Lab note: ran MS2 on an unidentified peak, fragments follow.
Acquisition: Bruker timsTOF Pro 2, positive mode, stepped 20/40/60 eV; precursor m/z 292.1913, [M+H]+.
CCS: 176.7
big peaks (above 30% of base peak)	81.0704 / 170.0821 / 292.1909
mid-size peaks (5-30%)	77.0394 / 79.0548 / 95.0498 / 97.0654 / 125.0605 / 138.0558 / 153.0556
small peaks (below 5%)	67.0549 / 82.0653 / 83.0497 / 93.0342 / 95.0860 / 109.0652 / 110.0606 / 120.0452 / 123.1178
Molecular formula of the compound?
C17H25NO3
Can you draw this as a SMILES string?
COC(=O)C12CC(C(=O)NC(C3CCC3)C3CCC3)(C1)C2
